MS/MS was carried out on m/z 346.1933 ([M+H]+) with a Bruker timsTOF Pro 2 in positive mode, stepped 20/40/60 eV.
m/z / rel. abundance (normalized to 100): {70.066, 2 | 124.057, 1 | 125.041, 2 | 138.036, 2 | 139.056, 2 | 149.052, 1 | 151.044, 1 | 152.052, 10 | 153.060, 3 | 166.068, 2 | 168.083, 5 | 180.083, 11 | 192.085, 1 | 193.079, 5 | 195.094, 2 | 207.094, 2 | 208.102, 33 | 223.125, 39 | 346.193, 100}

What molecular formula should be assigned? C19H24FN3O2
Structure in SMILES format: COc1cc(F)ccc1N1CCN(Cc2noc3c2CCCC3)CC1
